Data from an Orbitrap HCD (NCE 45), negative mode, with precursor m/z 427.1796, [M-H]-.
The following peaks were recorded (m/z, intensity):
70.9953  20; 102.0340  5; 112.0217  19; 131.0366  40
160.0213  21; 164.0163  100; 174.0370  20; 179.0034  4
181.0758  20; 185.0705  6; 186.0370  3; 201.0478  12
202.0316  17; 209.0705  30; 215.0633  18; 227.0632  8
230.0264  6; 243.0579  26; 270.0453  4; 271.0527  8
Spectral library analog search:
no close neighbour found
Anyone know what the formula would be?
C22H28N4O3S
Functional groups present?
lactam; ketone; tertiary amine; pyridine; thiazole
Structure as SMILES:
CCN(CC)CCCN1C(=O)C(O)=C(C(=O)c2sc(C)nc2C)C1c1ccncc1
